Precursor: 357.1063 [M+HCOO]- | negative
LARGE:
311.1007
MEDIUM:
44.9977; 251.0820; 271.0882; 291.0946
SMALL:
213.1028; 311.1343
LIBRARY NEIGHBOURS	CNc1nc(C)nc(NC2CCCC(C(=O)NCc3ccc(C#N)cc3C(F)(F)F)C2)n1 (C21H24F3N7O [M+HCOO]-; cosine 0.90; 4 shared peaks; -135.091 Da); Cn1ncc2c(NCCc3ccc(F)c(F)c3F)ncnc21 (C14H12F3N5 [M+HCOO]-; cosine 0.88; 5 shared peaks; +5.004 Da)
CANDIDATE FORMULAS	C10H16ClF3N6 (+1.3 ppm), C15H15F3N2O2 (-1.5 ppm), C10H21N2O7P (-1.7 ppm), C10H21FN4O2S2 (-2.9 ppm), C17H19ClF2O (-3.7 ppm); 28 CHNOPSFCl formulas within 5 ppm
FORMULA	C15H15F3N2O2
FRAGMENTS	311.1007 C15H14F3N2O2-, 291.0946 C15H13F2N2O2-, 271.0882 C15H12FN2O2-, 251.0820 C15H11N2O2-
SMILES	N#CCCCNC(=O)C1Cc2ccccc2OC1C(F)(F)F
INSTRUMENT	Orbitrap ID-X
COLLISION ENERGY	NCE 15
